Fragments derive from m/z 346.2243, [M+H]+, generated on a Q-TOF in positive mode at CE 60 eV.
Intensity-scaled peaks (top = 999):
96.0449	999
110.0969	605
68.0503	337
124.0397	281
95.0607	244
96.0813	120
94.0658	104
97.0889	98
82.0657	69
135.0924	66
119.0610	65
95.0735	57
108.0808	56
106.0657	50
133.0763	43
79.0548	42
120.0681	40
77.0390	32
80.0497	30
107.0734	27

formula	C18H27N5O2
smiles	Cc1nc(C)c(C(=O)N(C)CC2CCCN(C)C2c2ccnn2C)o1
